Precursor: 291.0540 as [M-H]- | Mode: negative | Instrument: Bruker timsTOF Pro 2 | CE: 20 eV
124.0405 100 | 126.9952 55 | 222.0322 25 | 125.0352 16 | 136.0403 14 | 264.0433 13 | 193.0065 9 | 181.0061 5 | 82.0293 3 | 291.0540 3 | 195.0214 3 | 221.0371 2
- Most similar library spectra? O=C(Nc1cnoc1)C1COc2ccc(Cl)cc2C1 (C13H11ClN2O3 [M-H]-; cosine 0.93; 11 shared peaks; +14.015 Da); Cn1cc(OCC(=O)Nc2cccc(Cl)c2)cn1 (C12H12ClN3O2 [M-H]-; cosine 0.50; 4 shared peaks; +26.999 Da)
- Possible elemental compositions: C14H13ClN2O3 (-0.7 ppm), C12H18ClO4P (-6.3 ppm), C10H6F2N8O (-6.8 ppm), C9H9N8O2P (+9.1 ppm); 58 CHNOPSFCl formulas within 10 ppm
- Predicted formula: C14H13ClN2O3
- Candidate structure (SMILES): Cc1oncc1NC(=O)C1COc2ccc(Cl)cc2C1
